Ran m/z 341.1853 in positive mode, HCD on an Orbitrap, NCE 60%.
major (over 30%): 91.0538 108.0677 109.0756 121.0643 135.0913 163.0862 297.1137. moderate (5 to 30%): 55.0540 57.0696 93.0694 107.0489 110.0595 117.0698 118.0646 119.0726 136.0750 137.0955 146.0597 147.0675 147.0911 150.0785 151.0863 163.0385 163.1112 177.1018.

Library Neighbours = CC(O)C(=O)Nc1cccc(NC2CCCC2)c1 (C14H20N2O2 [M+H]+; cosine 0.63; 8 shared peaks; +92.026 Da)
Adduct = [M+H]+
Candidate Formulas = C15H33ClN2S2 (+1.9 ppm), C20H24N2O3 (-2.0 ppm), C11H26FN6O3P (-2.3 ppm), C13H30ClN4O2P (-4.3 ppm); 21 CHNOPSFCl formulas within 5 ppm
Formula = C20H24N2O3
Precursor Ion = C20H25N2O3+
Fragments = 135.0913 C8H11N2+, 109.0756 C6H9N2+, 91.0538 C7H7+
Diagnostic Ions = 91.0538 = benzyl/tropylium
Rdbe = 10
Groups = amide, benzene ring
Smiles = CC(=O)Nc1cccc(NC(=O)C(C)Oc2ccc(C(C)C)cc2)c1
